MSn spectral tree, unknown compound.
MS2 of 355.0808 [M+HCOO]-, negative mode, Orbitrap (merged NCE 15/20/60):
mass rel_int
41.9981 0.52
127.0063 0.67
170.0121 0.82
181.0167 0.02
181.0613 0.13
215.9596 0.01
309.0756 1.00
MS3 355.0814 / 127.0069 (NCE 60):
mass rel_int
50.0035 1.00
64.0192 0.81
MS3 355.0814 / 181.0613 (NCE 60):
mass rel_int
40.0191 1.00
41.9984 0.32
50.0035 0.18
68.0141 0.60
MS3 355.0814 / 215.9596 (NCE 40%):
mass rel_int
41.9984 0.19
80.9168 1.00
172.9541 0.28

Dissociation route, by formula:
C14H16ClN4O5-, minus C9H12N2O5 gives C5H4ClN2-
C14H16ClN4O5-, minus C6H7ClN2O2 gives C8H9N2O3-
{"formula": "C13H15ClN4O3", "smiles": "CC(C)N1C(=O)CC(NC(=O)Nc2cncc(Cl)c2)C1=O"}
